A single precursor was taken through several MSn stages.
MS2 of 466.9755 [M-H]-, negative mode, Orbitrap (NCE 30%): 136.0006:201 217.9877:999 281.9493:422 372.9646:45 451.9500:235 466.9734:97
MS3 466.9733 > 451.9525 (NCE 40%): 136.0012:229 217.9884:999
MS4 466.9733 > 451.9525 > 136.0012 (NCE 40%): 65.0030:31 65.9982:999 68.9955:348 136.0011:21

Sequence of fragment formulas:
C16H11ClF3N2O5S2- -(CH3)-> C15H8ClF3N2O5S2- -(C11H7ClNO4S2)-> C4HF3NO-
Q: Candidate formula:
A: C16H12ClF3N2O5S2
Q: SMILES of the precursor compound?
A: COc1cc(Cl)c(NS(=O)(=O)c2cc(-c3cc(C(F)(F)F)on3)cs2)c(OC)c1
